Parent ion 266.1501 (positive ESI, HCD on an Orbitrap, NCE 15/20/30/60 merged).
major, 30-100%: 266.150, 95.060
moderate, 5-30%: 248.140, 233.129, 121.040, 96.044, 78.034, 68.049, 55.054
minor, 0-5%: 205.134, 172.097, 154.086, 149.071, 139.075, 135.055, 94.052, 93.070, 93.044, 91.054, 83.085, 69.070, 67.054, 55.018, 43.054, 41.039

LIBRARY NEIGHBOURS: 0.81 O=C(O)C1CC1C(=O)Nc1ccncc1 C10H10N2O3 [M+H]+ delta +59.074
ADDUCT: [M+H]+
NEUTRAL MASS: 265.1426
FORMULA: C13H19N3O3
PRECURSOR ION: C13H20N3O3+
FRAGMENTS: 248.140 C13H18N3O2+, 233.129 C13H17N2O2+, 95.060 C5H7N2+, 78.034 C5H4N+, 68.049 C4H6N+
GROUPS: amide, pyridine
SMILES: O=C(CCCCCCC(=O)Nc1cccnc1)NO
NAME: pyroxamide
